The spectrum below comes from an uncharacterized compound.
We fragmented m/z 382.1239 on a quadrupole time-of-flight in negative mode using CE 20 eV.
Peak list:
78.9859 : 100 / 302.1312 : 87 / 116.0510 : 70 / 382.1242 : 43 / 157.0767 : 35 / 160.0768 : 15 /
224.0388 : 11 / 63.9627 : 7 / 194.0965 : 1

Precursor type [M-H]-; M(neutral) = 382.1239 + 1.0073 = 383.1312 Da.
Within 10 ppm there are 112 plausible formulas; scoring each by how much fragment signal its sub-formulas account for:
C17H22FN3O4S -0.9 ppm, 100%
C12H23ClFN7O2S +1.4 ppm, 100%
C11H23FN7O3PS +1.8 ppm, 100%
C20H21N3O3S +2.1 ppm, 100%
C10H22FN9O2S2 -2.6 ppm, 100%
Equal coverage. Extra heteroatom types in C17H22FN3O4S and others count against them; C20H21N3O3S stands (+2.1 ppm, RDBE 12).
Fragment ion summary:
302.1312 C19H16N3O-, loss of CH4O2S
224.0388 C10H10NO3S-, loss of C10H10N2
157.0767 C10H9N2-, loss of C10H11NO3S
116.0510 C8H6N-, loss of C12H14N2O3S
78.9859 CH3O2S-, loss of C19H17N3O
Each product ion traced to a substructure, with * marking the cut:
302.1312 *Cc1ccc(CNC(=O)c2cc(C)n(-c3ccccc3)n2)cc1
224.0388 *C(=O)NCc1ccc(CS(C)(=O)=O)cc1
157.0767 *c1cc(C)n(-c2ccccc2)n1
116.0510 *Cc1ccc(CN*)cc1
Identified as C(c1ccc(CNC(=O)c2cc(C)n(-c3ccccc3)n2)cc1)S(C)(=O)=O (molecular formula C20H21N3O3S).
